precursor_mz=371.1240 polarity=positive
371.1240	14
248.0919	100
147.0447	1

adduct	[M]+
formula	C19H19N2O6+
precursor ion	C19H19N2O6+
class	Amino acids, peptides, and analogues
groups	carboxylic acid; amide; phenol; benzene ring; pyridine
smiles	O=C(C=Cc1ccc(O)cc1)NC(CC[n+]1cccc(C(=O)O)c1)C(=O)O
instrument	Orbitrap ID-X
collision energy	NCE 15%
